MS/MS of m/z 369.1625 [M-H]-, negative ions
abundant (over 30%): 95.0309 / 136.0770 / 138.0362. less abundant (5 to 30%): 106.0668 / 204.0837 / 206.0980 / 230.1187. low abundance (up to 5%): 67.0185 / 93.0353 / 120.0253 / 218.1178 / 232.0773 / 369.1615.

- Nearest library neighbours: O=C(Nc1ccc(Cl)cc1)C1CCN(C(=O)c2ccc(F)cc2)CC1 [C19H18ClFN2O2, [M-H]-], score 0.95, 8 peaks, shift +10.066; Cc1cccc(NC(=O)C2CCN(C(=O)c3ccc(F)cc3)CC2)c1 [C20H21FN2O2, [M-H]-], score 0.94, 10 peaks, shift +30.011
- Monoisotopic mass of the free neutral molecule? 370.1693
- Molecular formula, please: C21H23FN2O3
- Exercise: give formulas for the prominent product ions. 138.0362 C7H5FNO-; 136.0770 C8H10NO-; 95.0309 C6H4F-
- Proposed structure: COCc1cccc(NC(=O)C2CCN(C(=O)c3ccc(F)cc3)CC2)c1
- Which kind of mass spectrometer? Bruker timsTOF Pro 2
- Energy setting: 40 eV
- Collision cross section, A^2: 199.3
